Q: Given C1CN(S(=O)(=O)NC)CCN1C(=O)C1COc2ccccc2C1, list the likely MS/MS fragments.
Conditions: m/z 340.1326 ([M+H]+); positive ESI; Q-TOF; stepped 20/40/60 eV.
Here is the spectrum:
77.039 104
79.055 115
87.092 480
103.055 114
105.070 879
115.055 28
133.065 999
149.039 47
161.060 100
180.080 260
192.103 60
247.145 273
340.133 558
